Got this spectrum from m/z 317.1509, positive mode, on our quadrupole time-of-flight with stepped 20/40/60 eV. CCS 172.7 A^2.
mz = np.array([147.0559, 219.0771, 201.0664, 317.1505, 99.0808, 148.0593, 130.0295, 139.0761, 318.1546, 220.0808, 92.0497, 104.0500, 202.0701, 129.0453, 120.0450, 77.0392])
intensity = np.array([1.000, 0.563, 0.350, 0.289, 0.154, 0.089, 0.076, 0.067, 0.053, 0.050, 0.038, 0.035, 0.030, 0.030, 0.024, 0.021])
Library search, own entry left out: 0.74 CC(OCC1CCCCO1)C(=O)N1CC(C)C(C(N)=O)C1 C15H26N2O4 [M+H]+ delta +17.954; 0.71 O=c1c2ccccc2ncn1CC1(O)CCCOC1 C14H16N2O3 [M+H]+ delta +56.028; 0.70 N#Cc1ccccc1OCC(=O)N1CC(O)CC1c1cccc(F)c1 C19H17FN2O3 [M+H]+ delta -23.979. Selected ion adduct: [M+H]+. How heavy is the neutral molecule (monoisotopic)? 316.1423. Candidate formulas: C14H21FN2O5 (+0.5 ppm), C8H22FN6O4P (+3.8 ppm), C17H20N2O4 (+4.2 ppm), C14H24N2O4S (-6.5 ppm), C11H21N6O3P (+7.4 ppm); 45 CHNOPSFCl formulas within 10 ppm. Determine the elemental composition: C17H20N2O4. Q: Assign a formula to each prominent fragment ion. 219.0771 C11H11N2O3+; 201.0664 C11H9N2O2+; 147.0559 C8H7N2O+. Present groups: ester, methoxy, benzene ring, pyrimidine. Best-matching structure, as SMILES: COC1CCCC1OC(=O)CCn1cnc2ccccc2c1=O.
